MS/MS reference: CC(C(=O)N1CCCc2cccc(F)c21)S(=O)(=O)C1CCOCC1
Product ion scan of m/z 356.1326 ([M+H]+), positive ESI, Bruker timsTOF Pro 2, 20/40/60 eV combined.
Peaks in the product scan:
strong (>30%): 124.056 [C7H7FN+] 152.088 [C9H11FN+] 207.106 208.113 [C12H15FNO+] 356.133 [C17H23FNO4S+]
medium (5-30%): 67.055 [C5H7+] 85.065 [C5H9O+] 131.073 [C9H9N+] 150.072 [C9H9FN+] 151.079 [C6H15O2S+] 178.067 [C10H9FNO+] 187.100 [C12H13NO+] 188.107 [C12H14NO+] 190.104 [C12H13FN+] 198.039 [C9H9FNOS+] 206.098 [C12H13FNO+] 254.065 [C12H13FNO2S+] 272.075 [C12H15FNO3S+]
weak (<5%): 130.066 [C9H8N+] 159.105
